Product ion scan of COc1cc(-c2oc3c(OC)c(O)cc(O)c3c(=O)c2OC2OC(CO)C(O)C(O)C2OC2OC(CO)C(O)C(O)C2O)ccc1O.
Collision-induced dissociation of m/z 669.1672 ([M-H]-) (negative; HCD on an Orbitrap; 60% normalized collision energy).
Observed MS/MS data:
+++, above 30% of base peak at m/z 286.011 [C14H6O7-], 301.034 [C15H9O7-], 329.029 [C16H9O8-].
++, 5-30% at m/z 165.990, 258.016 [C13H6O6-], 270.016, 287.019 [C14H7O7-], 314.006, 330.037 [C16H10O8-].
+, below 5% at m/z 163.039 [C9H7O3-], 164.982, 230.021, 273.039, 285.040 [C15H9O6-], 302.042 [C15H10O7-], 344.053 [C17H12O8-].
